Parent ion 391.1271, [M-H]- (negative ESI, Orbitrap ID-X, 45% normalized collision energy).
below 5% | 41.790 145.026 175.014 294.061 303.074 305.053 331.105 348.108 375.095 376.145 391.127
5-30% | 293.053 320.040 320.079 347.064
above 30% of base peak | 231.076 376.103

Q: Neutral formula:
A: C20H19F3N2O3
Q: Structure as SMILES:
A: c1cc(NC(=O)c2cccc(C(F)(F)F)c2)cc(N2CCCCC2=O)c1OC
